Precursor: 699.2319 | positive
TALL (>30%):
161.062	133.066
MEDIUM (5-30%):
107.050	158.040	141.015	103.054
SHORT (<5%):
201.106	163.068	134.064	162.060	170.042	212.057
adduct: [2M+H]+
neutral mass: 349.1126
formula: C18H17F2NO4
fragments: 141.015 C7H3F2O+; 103.054 C8H7+
groups: ester, amide, phenol, methoxy, benzene ring, aryl fluoride
smiles: COC(=O)C(CNC(=O)c1c(F)cccc1F)Cc1ccc(O)cc1
instrument: Bruker timsTOF Pro 2
collision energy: 60 eV
ccs: 253.2
